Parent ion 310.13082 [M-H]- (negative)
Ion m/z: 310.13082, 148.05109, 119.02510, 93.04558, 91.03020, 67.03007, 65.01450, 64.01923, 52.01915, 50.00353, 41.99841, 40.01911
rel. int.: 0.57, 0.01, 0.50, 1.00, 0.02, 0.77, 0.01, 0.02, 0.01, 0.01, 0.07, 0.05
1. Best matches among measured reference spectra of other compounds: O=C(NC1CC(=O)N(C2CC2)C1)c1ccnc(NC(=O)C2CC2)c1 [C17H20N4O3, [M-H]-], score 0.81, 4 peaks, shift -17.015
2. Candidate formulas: C12H22FNO7 (+0.2 ppm), C16H17N5O2 (-0.4 ppm), C11H20F3N5S (-3.4 ppm), C10H23Cl2N7 (-3.5 ppm), C11H17F4N5O (+3.8 ppm); 14 CHNOPSFCl formulas within 5 ppm
3. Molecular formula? C16H17N5O2
4. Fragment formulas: 119.02510 C6H3N2O-; 93.04558 C5H5N2-; 41.99841 CNO-
5. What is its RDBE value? 11
6. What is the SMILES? CC(C)n1nc(-c2ccco2)cc1NC(=O)Cc1cncnc1
7. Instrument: Orbitrap ID-X, MSn scans merged into one pseudo-MS2
8. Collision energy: merged NCE 20/30/40/60
